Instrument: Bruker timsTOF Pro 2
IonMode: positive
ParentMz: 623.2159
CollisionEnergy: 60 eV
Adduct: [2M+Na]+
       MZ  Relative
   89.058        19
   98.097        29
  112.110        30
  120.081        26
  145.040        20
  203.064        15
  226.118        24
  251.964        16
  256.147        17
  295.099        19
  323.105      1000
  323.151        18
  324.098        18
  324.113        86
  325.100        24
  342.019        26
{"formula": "C14H13FN6O", "smiles": "Cc1cc(C(=O)NCc2nnc[nH]2)nn1-c1cccc(F)c1"}
